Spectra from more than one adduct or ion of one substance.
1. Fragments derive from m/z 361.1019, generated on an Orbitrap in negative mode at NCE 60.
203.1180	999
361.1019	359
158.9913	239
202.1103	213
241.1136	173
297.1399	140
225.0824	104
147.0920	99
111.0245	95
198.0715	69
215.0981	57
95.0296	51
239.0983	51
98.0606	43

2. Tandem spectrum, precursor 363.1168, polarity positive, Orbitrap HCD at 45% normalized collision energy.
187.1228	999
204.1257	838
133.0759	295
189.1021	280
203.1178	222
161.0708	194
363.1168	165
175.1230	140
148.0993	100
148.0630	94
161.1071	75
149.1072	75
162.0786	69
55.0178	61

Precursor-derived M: 362.1092 from 361.1019 as [M-H]-; 362.1095 from 363.1168 as [M+H]+.
Chemical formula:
C18H19FN2O3S
Interpreted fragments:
from the [M+H]+ precursor, 204.1257 C12H16N2O+, 203.1178 C12H15N2O+, 189.1021 C11H13N2O+, 187.1228 C12H15N2+, 133.0759 C8H9N2+
Structural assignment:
Cc1ccc(NS(=O)(=O)c2ccc(F)cc2)cc1N1CCCCC1=O
